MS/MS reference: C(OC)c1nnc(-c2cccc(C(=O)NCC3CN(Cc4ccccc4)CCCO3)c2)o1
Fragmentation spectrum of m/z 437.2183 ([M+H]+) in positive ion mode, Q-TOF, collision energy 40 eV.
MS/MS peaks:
91.054: 100 = C7H7+; 112.076: 9 = C6H10NO+; 114.092: 2 = C6H12NO+; 134.097: 2 = C9H12N+; 148.113: 2 = C10H14N+; 204.139: 15 = C13H18NO+; 217.061: 11 = C11H9N2O3+; 290.114: 5 = C14H16N3O4+; 437.219: 5 = C24H29N4O4+
Ion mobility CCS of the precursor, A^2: 205.7
